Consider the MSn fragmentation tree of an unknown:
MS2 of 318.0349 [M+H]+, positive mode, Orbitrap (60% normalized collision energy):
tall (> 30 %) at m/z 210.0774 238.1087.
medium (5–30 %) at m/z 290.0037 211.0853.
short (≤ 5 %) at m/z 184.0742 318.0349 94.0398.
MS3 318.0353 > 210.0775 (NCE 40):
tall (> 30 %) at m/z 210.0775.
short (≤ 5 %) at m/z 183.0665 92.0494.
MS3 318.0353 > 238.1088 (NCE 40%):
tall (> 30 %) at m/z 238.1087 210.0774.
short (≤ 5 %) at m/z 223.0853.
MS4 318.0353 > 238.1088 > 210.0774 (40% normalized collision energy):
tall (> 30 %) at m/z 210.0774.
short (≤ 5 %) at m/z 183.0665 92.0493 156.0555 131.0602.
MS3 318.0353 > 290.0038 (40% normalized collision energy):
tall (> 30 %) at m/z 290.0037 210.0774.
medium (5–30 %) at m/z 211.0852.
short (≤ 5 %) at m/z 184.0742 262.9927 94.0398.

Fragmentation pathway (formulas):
C13H13BrN5+ -(C2H5Br)-> C11H8N5+
C13H13BrN5+ -(BrH)-> C13H12N5+ -(C2H4)-> C11H8N5+
C13H13BrN5+ -(C2H4)-> C11H9BrN5+
formula: C13H12BrN5
smiles: CCn1cnc2c(Nc3cccc(Br)c3)ncnc21
